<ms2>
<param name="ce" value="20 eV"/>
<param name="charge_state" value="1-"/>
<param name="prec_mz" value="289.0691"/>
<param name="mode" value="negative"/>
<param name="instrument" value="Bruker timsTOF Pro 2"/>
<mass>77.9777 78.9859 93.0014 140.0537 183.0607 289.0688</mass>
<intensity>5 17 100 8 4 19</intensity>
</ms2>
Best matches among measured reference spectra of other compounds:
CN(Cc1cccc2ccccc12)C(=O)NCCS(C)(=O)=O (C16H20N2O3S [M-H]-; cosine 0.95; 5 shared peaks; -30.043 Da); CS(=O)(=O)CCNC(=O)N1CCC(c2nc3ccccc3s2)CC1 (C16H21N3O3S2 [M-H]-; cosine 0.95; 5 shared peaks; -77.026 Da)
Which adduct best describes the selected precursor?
[M-H]-
Molecular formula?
C11H18N2O3S2
SMILES:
Cc1ccsc1CN(C)C(=O)NCCS(C)(=O)=O
Q: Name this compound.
3-(2-methanesulfonylethyl)-1-methyl-1-[(3-methylthiophen-2-yl)methyl]urea
